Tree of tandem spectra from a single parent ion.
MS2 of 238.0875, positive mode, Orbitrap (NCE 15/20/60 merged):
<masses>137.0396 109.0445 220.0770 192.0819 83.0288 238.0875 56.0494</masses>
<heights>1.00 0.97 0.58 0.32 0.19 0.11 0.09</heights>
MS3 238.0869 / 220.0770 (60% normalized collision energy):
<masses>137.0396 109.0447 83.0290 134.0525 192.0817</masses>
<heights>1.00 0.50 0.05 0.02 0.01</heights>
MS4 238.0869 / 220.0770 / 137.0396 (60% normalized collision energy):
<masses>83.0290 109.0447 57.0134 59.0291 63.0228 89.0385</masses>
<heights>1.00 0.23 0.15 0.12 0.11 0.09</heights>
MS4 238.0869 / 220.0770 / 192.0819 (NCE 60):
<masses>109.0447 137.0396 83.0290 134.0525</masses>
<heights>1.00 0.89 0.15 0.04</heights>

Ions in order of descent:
C12H13FNO3+, minus H2O gives C12H11FNO2+, minus C4H5NO gives C8H6FO+
C12H13FNO3+, minus H2O gives C12H11FNO2+, minus CO gives C11H11FNO+
ADDUCT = [M+H]+
FORMULA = C12H12FNO3
SMILES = Cc1ccc(F)c(C(=O)NC2(C(=O)O)CC2)c1
